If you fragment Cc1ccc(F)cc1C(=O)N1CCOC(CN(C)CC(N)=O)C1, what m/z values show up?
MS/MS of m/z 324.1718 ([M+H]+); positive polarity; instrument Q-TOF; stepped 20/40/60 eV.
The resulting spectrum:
BEGIN PEAKS
70.065  3 "C4H8N+"
83.030  6
109.046  51 "C7H6F+"
127.087  12 "C6H11N2O+"
137.041  58 "C8H6FO+"
236.109  9 "C13H15FNO2+"
279.151  37 "C15H20FN2O2+"
324.172  100 "C16H23FN3O3+"
END PEAKS
Collision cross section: 172.8
